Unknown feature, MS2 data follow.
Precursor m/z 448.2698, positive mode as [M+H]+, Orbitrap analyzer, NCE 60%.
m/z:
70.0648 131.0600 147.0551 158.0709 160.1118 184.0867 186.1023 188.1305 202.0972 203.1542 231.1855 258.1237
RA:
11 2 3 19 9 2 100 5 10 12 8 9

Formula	C26H33N5O2
Groups	ester, tertiary amine, aniline nitrogen, benzene ring, piperazine, pyrimidine
Smiles	CCOC(=O)c1nc(NCCCN2CCN(c3cc(C)ccc3C)CC2)c2ccccc2n1
